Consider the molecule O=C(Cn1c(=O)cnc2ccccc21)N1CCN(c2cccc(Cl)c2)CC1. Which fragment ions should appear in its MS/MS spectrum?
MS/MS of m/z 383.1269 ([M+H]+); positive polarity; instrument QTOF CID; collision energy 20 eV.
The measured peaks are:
(159.056,6)
(187.051,100)
(197.084,24)
(383.127,3)
Collision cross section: 186.4
